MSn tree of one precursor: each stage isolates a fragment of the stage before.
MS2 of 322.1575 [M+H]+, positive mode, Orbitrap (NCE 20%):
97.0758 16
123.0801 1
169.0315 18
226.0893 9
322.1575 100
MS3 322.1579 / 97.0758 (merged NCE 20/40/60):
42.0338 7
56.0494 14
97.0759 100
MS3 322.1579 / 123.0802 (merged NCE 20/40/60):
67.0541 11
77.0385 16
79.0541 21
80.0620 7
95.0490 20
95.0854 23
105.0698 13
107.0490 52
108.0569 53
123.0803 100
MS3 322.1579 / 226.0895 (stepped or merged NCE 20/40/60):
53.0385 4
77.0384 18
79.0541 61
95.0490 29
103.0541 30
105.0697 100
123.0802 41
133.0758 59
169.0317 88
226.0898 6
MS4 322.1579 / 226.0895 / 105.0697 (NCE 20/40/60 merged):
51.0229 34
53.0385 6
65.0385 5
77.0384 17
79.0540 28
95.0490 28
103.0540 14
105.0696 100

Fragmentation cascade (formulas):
C16H24N3O2S+, minus C11H15NO2S gives C5H9N2+
C16H24N3O2S+, minus C5H8N2 gives C11H16NO2S+, minus C3H7NO2S gives C8H9+
{"formula": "C16H23N3O2S", "smiles": "Cc1cc(C)n(C(C)CNS(=O)(=O)c2ccc(C)c(C)c2)n1"}
